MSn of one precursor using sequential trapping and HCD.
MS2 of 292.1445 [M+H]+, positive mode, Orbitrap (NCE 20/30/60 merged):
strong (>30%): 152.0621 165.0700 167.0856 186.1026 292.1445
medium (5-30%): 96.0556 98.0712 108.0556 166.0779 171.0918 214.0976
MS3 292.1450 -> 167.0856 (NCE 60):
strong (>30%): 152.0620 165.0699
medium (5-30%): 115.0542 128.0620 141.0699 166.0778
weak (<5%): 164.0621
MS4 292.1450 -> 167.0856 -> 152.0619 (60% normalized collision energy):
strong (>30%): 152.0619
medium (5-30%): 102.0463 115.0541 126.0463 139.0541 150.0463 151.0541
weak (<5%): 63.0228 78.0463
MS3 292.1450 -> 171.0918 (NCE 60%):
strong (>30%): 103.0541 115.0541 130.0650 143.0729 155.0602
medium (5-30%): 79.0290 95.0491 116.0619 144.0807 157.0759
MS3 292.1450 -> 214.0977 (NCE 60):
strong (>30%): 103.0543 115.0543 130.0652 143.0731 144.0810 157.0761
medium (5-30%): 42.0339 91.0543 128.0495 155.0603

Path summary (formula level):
C18H18N3O+ -(C5H7N3O)-> C13H11+ -(CH3)-> C12H8+
C18H18N3O+ -(C6H6)-> C12H12N3O+
formula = C18H17N3O
smiles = Cn1cc(NC(=O)C(c2ccccc2)c2ccccc2)cn1
